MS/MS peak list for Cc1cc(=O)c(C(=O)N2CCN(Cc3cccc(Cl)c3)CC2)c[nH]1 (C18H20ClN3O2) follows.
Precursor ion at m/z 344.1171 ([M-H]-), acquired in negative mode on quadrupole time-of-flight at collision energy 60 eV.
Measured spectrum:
Tall: 107.037, 108.045 [C6H6NO-], 121.053
Medium: 135.032, 163.053, 177.068, 198.069, 200.082 [C11H10N3O-]
Short: 66.035 [C4H4N-], 133.041 [C7H5N2O-], 134.062, 146.048, 151.049, 177.022, 200.100
CCS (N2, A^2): 276.6
